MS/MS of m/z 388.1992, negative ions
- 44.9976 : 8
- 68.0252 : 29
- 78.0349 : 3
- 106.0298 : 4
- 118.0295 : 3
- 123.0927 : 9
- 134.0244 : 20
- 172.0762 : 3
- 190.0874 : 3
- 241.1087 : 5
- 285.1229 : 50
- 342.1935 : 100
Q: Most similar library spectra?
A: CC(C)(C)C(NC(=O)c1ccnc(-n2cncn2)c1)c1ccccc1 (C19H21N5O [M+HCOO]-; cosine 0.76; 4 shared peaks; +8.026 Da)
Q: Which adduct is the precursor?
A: [M+HCOO]-
Q: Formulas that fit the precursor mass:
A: C18H25N5O2 (+0.5 ppm), C10H29N7O4S (+2.4 ppm), C17H30ClN3O2 (-4.8 ppm); 15 CHNOPSFCl formulas within 5 ppm
Q: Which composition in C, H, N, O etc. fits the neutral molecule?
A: C18H25N5O2
Q: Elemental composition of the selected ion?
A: C19H26N5O4-
Q: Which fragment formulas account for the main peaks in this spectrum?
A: 342.1935 C18H24N5O2-; 241.1087 C13H13N4O-; 134.0244 C7H4NO2-; 123.0927 C7H11N2-; 68.0252 C2H2N3-
Q: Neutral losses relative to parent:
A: CH2O2 (formic acid from the adduct) to 342.1935
Q: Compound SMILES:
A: CCCCOc1ccc(NC(=O)N2CCC(n3ccnn3)CC2)cc1
Q: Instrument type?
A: Orbitrap ID-X, MSn scans merged into one pseudo-MS2
Q: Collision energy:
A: merged NCE 15/20/40/60
